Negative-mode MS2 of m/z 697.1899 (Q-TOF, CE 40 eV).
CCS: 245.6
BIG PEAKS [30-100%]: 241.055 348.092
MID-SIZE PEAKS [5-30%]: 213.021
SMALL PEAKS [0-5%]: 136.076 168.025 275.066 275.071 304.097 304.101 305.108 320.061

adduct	[2M-H]-
formula	C17H19NO5S
fragments	348.092 C17H18NO5S-; 213.021 C9H9O4S-
rdbe	9
smiles	CCOc1ccccc1NS(=O)(=O)c1ccc(CCC(=O)O)cc1
name	3-{4-[(2-ethoxyphenyl)sulfamoyl]phenyl}propanoic acid
